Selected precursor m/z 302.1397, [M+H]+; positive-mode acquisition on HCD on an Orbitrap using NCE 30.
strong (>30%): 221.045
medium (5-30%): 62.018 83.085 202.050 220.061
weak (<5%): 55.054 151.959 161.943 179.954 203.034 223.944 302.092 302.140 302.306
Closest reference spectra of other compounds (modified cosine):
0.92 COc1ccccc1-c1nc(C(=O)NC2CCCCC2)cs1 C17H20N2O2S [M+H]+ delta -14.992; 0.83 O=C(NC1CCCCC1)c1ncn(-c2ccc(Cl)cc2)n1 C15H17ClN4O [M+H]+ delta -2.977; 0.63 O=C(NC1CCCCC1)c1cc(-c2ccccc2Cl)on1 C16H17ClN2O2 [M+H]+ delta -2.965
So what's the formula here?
C17H19NO4
Fragment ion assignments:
220.061 C11H10NO4+, 203.034 C11H7O4+, 202.050 C11H8NO3+, 83.085 C6H11+, 55.054 C4H7+
Any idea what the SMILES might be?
COc1cccc2cc(C(=O)NC3CCCCC3)c(=O)oc12
